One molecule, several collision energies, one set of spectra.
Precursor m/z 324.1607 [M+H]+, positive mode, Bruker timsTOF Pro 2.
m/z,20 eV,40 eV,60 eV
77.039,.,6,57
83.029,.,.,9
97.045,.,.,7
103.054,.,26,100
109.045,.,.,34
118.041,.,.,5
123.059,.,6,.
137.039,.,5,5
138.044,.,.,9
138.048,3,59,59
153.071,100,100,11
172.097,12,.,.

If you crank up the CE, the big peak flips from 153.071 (C9H10FO+) to 103.054 (C8H7+).
List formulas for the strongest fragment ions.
172.097 C8H14NO3+, 153.071 C9H10FO+, 138.048 C8H7FO+, 109.045 C7H6F+, 103.054 C8H7+, 77.039 C6H5+
Which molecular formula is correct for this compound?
C17H22FNO4
Structure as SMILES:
C1(C(=O)NC(C)c2cc(F)ccc2OC)CCC(C(=O)O)CC1
